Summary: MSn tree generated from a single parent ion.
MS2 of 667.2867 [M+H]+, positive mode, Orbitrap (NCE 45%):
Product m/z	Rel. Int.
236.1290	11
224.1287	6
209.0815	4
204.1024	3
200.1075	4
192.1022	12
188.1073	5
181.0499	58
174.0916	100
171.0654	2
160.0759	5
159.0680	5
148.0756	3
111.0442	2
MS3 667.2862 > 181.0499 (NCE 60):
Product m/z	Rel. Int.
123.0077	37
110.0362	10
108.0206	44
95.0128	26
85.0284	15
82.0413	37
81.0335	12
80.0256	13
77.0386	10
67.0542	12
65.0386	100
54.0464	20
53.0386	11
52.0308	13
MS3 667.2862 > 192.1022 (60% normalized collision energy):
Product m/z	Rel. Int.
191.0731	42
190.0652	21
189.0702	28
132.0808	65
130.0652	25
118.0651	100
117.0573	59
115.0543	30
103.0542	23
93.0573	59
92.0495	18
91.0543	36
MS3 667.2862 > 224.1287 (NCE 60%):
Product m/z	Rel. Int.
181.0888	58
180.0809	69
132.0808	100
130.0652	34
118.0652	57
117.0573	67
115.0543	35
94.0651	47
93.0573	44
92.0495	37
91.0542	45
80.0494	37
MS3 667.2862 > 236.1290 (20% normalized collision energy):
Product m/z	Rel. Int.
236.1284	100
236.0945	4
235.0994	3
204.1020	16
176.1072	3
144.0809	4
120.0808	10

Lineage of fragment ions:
C35H43N2O11+ -(C26H34N2O7)-> C9H9O4+
C35H43N2O11+ -(C24H29NO9)-> C11H14NO2+
C35H43N2O11+ -(C23H25NO8)-> C12H18NO3+
C35H43N2O11+ -(C22H25NO8)-> C13H18NO3+
Based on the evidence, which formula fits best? C35H42N2O11
Exam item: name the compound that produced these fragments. syrosingopine
Can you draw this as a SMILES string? C1C2CN3CCc4c([nH]c5cc(OC)ccc45)C3CC2C(C(=O)OC)C(OC)C1OC(=O)c1cc(OC)c(OC(=O)OCC)c(OC)c1
